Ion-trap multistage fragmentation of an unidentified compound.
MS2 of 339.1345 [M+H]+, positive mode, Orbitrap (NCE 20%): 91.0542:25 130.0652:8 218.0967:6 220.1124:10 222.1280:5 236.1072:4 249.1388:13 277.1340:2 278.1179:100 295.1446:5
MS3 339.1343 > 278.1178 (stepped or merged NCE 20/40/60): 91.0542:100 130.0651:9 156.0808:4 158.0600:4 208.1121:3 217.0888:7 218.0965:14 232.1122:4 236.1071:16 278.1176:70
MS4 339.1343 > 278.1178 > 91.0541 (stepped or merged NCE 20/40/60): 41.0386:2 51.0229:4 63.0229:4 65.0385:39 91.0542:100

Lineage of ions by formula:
C19H19N2O4+ -(CH3NO2)-> C18H16NO2+ -(C11H9NO2)-> C7H7+
What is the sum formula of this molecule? C19H18N2O4. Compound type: Indolyl carboxylic acids and derivatives. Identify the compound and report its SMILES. c1ccc2c(CC(NC(=O)OCc3ccccc3)C(=O)O)c[nH]c2c1.
